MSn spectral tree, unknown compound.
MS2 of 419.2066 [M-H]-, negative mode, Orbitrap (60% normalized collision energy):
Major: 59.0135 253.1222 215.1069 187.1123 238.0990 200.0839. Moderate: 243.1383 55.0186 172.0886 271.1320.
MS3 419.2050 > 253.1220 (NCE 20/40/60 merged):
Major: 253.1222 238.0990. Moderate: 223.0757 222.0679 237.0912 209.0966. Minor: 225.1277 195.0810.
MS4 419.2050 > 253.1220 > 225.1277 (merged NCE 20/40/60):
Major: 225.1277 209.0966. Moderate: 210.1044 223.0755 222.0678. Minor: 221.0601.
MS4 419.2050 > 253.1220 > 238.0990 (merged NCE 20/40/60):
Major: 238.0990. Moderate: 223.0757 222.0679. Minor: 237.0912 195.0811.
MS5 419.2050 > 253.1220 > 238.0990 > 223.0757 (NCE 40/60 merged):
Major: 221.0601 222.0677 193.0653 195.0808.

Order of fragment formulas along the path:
C23H31O7- -(C6H14O5)-> C17H17O2- -(CO)-> C16H17O-
C23H31O7- -(C6H14O5)-> C17H17O2- -(CH3)-> C16H14O2- -(CH3)-> C15H11O2-
Question: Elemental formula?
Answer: C23H32O7
Question: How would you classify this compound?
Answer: Prenol lipids / Diterpenoids
Question: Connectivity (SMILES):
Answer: COC(=O)C1(C)CCC(O)C2(C)c3c(O)cc(C(C)C)cc3C(O)C(OC(C)=O)C12
